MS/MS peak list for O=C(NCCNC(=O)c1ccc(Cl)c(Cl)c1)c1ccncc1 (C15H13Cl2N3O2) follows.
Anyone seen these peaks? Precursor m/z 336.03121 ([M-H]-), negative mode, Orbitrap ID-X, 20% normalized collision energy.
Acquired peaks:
336.03106 999
121.04015 143
187.96691 121
41.99797 55
190.06174 24
